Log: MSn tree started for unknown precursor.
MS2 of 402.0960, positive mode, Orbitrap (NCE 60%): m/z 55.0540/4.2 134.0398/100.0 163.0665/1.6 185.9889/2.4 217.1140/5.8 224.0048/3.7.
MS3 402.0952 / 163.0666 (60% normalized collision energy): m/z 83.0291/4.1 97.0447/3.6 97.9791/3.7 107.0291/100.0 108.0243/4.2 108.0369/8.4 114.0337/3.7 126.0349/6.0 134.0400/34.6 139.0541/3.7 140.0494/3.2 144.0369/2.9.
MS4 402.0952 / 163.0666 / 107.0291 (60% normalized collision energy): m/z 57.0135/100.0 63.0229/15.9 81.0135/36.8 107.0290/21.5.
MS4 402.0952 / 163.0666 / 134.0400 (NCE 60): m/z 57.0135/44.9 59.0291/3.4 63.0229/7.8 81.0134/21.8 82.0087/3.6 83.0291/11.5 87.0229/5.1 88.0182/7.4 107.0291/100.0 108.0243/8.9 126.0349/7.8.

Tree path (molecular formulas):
C19H18ClFN5S+, minus C10H10ClN3S gives C9H8FN2+, minus C2H4N2 gives C7H4F+
C19H18ClFN5S+, minus C10H10ClN3S gives C9H8FN2+, minus CH3N gives C8H5FN+
{"adduct": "[M+H]+", "formula": "C19H17ClFN5S", "class": "Organoheterocyclic compounds > Piperidines > Benzylpiperidines", "smiles": "N#Cc1cc(CN2CCC(Nc3ncnc4sc(Cl)cc34)CC2)ccc1F"}
